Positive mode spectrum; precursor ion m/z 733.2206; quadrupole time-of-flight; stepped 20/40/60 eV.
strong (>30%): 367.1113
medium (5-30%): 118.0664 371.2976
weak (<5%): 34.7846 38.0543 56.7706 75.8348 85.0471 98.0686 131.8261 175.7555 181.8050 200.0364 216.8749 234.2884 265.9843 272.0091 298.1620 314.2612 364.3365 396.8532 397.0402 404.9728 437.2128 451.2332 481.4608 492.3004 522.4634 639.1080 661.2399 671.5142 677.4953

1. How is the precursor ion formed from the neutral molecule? [2M+H]+
2. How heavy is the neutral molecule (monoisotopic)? 366.1072
3. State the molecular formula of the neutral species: C17H22N2O3S2
4. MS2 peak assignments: 118.0664 C8H8N+
5. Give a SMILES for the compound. C(c1ccc(C)c(NS(=O)(=O)c2ccc(C)s2)c1)N1CCOCC1
